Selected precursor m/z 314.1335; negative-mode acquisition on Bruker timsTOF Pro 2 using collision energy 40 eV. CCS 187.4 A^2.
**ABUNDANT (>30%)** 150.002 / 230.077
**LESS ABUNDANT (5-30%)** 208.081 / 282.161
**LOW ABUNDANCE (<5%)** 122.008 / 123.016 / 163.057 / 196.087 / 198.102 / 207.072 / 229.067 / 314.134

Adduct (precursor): [M-H]-
Neutral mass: 315.1405
Possible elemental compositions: C17H21N3OS (+0.8 ppm), C16H26ClNOS (-5.0 ppm), C10H26N3O4PS (+8.3 ppm); 36 CHNOPSFCl formulas within 10 ppm
Formula: C17H21N3OS
Any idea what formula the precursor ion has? C17H20N3OS-
Assigned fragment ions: 230.077 C12H12N3S-; 208.081 C11H14NOS-; 150.002 C7H4NOS-
Suggested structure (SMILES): CCC(C)C(=O)Nc1ccc(Sc2nc(C)cc(C)n2)cc1
Name: N-{4-[(4,6-dimethylpyrimidin-2-yl)sulfanyl]phenyl}-2-methylbutanamide
